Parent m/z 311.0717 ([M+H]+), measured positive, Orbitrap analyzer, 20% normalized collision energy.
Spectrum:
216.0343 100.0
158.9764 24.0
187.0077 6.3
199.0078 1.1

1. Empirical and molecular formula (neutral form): C15H16Cl2N2O
2. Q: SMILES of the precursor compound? O(c1ccccn1)C(C)CNCc1ccc(Cl)c(Cl)c1
